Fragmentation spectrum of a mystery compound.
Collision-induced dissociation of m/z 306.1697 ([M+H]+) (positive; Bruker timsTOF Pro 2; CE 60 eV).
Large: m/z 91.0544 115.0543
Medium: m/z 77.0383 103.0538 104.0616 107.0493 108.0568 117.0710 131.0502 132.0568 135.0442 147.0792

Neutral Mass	305.1627
Precursor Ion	C17H24NO4+
Fragments	132.0568 C9H8O+; 115.0543 C9H7+; 91.0544 C7H7+
Diagnostic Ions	77.0383 = phenyl
Formula	C17H23NO4
Rdbe	7
Groups	ester, amide, methoxy, benzene ring
Smiles	O(C)C(=O)CC(C)(NC(=O)C1CC1C)c1cccc(OC)c1
